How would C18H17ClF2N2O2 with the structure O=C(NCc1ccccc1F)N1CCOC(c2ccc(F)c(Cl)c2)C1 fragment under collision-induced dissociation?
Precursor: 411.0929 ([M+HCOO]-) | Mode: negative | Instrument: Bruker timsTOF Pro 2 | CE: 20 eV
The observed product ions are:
171.0019=17 (C8H5ClFO-), 184.0327=3 (C9H8ClFN-), 194.0395=4, 214.0441=96 (C10H10ClFNO-), 365.0870=100 (C18H16ClF2N2O2-)
CCS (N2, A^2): 194.5
